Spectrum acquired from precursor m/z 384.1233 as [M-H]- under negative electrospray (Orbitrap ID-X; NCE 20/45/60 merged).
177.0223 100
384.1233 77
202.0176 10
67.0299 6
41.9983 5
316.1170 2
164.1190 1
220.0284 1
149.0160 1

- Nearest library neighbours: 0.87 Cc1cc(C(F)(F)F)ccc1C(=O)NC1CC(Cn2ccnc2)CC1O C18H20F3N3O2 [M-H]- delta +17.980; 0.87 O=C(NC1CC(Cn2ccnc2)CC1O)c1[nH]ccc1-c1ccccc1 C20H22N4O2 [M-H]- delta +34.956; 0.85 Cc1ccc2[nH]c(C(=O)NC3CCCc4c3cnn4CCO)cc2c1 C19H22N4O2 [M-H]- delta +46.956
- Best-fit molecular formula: C19H20ClN5O2
- Interpreted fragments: 202.0176 C10H5ClN3-, 177.0223 C9H6ClN2-, 67.0299 C3H3N2-, 41.9983 CNO-
- Proposed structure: O=C(NC1CC(Cn2ccnc2)CC1O)c1cn[nH]c1-c1ccc(Cl)cc1
